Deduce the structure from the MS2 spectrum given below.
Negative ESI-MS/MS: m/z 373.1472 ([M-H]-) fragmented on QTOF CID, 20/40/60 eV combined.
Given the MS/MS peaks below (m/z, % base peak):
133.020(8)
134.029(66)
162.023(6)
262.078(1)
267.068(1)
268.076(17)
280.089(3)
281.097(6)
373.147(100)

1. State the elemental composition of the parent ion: C22H18FN4O-
2. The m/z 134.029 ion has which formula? C7H3FN2-
3. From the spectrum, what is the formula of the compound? C22H19FN4O
4. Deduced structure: Cc1ccccc1CN(Cc1cccnc1)C(=O)c1cc(F)cc2[nH]cnc12
